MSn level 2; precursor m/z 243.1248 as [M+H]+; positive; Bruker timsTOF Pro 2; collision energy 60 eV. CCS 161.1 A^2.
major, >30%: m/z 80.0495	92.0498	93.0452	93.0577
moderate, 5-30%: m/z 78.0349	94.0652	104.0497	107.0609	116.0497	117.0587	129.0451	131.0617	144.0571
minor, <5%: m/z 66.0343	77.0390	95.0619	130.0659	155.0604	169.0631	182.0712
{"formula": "C13H14N4O", "smiles": "CN(Cc1cccnc1)C(=O)c1cnc(C)cn1"}
